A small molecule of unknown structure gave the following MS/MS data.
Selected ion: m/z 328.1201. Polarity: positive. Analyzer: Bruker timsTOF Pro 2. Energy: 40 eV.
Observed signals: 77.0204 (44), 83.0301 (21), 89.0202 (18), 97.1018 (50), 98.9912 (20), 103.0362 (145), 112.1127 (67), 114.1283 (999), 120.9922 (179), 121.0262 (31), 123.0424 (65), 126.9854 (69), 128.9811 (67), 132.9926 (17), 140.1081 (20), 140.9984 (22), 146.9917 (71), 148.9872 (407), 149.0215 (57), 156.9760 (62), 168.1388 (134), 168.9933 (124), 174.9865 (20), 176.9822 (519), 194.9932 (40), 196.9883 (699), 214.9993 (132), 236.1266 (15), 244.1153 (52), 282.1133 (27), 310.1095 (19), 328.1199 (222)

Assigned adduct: [M+H]+. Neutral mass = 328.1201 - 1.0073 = 327.1128 Da.
Mass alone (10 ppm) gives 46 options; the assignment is C13H20F3NO3S, error +3.7 ppm, RDBE 3.
The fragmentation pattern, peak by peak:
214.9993 C6H6F3O3S+, loss of C7H15N
196.9883 C6H4F3O2S+, loss of C7H17NO
168.9933 C5H4F3OS+, loss of C8H17NO2
168.1388 C10H18NO+, loss of C3H3F3O2S
148.9872 C5H3F2OS+, loss of C8H18FNO2
123.0424 C5H6F3+, loss of C8H15NO3S
114.1283 C7H16N+, loss of C6H5F3O3S
112.1127 C7H14N+, loss of C6H7F3O3S
103.0362 C5H5F2+, loss of C8H16FNO3S
Here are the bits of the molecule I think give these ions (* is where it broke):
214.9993 *C(=O)C1CS(=O)(=O)CC1C(F)(F)F
168.1388 *CC(*)C(=O)N1CCCC(C)CC1
114.1283 *N1CCCC(C)CC1
112.1127 *N1CCCC(C)CC1
It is 3-(4-methylazepane-1-carbonyl)-4-(trifluoromethyl)-1lambda6-thiolane-1,1-dione, C13H20F3NO3S; SMILES string C1CN(C(=O)C2CS(=O)(=O)CC2C(F)(F)F)CCCC1C.
